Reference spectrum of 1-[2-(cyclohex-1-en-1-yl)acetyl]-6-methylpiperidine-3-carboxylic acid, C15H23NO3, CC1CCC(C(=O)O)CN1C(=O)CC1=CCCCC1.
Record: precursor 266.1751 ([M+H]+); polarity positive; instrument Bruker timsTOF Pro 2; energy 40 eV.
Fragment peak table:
79.055	30	C6H7+
81.071	100	C6H9+
82.029	15	C4H4NO+
95.086	41	C7H11+
96.045	6	C5H6NO+
97.065	11	C6H9O+
98.097	57	C6H12N+
109.065	29	C7H9O+
123.081	7	C8H11O+
124.076	18	C7H10NO+
126.092	35	C7H12NO+
141.055	6	C7H9O3+
142.086	9	C7H12NO2+
144.102	23	C7H14NO2+
152.071	10	C8H10NO2+
170.081	7	C8H12NO3+
Ion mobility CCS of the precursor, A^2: 163.9
